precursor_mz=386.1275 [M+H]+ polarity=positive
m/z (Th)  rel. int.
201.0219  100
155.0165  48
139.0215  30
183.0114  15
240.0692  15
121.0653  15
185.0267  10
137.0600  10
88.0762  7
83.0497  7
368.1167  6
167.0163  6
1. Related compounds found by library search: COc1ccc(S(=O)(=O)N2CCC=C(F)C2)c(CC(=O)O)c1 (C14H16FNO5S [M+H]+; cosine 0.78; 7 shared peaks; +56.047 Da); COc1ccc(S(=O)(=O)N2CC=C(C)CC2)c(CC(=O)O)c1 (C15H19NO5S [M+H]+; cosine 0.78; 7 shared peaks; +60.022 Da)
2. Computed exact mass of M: 385.1195
3. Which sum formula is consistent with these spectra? C17H23NO7S
4. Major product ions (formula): 240.0692 C11H14NO3S+; 201.0219 C8H9O4S+; 183.0114 C8H7O3S+; 155.0165 C7H7O2S+; 139.0215 C7H7OS+
5. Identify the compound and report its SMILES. COc1ccc(S(=O)(=O)N2CC(C)OC3(CCOC3)C2)c(CC(=O)O)c1
6. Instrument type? Bruker timsTOF Pro 2
7. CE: 40 eV
8. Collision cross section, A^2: 182.5
